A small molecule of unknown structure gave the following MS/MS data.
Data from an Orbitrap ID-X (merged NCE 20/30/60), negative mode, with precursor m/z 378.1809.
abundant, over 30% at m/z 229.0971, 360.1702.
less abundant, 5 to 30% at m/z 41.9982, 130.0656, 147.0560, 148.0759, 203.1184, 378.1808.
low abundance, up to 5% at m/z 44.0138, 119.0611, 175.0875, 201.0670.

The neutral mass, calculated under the [M-H]- assumption, is 378.1809 + 1.0073 = 379.1882 Da.
There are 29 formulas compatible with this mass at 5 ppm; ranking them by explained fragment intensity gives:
C15H22FN9O2 +0.3 ppm, 100%
C16H26N7O2P -1.0 ppm, 100%
C22H25N3O3 -3.7 ppm, 100%
Tie-break: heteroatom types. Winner C22H25N3O3 (-3.7 ppm, RDBE 12); runner-up C15H22FN9O2 needs more element kinds.
Key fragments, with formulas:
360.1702 C22H22N3O2-, loss of water (H2O)
229.0971 C13H13N2O2-, loss of C9H11NO
203.1184 C12H15N2O-, loss of C10H9NO2
201.0670 C11H9N2O2-, loss of C11H15NO
175.0875 C10H11N2O-, loss of C12H13NO2
148.0759 C9H10NO-, loss of C13H14N2O2
147.0560 C8H7N2O-, loss of C14H17NO2
130.0656 C9H8N-, loss of C13H16N2O3
41.9982 CNO-, loss of C21H24N2O2; cyanate
Everything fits O=C(NCc1cccc(NC(=O)C2CCC2)c1)NC1c2ccccc2CC1O, a C22H25N3O3 molecule.
